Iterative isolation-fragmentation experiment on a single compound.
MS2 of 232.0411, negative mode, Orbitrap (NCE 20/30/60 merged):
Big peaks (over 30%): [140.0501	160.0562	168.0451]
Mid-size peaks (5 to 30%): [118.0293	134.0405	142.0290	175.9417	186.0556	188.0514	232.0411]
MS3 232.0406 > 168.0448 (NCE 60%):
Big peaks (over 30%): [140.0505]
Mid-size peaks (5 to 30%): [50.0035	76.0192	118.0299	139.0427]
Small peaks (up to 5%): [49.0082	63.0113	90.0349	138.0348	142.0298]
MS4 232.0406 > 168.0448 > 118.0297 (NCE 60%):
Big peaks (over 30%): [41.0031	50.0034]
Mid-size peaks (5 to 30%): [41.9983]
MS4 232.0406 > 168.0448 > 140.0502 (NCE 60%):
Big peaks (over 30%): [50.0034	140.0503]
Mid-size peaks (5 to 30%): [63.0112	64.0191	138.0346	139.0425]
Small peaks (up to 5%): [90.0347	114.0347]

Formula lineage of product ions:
C12H7FNO3- -(CHFO2)-> C11H6NO- -(C4H2)-> C7H4NO-
C12H7FNO3- -(CHFO2)-> C11H6NO- -(CO)-> C10H6N-
1. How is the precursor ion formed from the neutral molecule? [M-H]-
2. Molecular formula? C12H8FNO3
3. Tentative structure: O=C(O)c1ccc(=O)n(-c2ccccc2F)c1
4. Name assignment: 1-(2-fluorophenyl)-6-oxo-1,6-dihydropyridine-3-carboxylic acid
